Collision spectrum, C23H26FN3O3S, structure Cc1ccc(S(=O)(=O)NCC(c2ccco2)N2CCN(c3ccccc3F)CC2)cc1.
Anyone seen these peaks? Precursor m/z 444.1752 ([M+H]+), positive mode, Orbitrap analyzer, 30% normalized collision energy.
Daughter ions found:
# high, above 30% of base peak
108.0443, 109.0521, 155.0160, 181.1135, 264.0688
# mid, 5-30%
80.0494, 273.1399
# low, below 5%
81.0334, 119.0603, 124.0392, 139.0212, 179.0980
